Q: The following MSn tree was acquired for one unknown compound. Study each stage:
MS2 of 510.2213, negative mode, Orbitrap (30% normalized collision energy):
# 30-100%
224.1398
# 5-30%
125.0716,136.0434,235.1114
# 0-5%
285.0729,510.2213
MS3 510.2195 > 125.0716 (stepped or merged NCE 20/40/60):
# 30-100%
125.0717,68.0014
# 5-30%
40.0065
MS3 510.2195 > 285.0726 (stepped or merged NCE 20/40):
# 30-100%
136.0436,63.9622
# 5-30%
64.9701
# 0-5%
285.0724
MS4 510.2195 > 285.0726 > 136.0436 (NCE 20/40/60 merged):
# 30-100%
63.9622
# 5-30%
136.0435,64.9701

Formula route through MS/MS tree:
C23H36N5O4S2- -(C17H27N3O3S2)-> C6H9N2O-
C23H36N5O4S2- -(C11H19N3O2)-> C12H17N2O2S2- -(C8H7NS)-> C4H10NO2S-
How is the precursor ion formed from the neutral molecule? [M-H]-. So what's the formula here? C23H37N5O4S2. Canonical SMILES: CCNCCS(=O)(=O)NCC1(c2ccccc2)SC(NC(=O)C(C)(C)C)=NN1C(=O)C(C)(C)C. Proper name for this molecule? Litronesib.
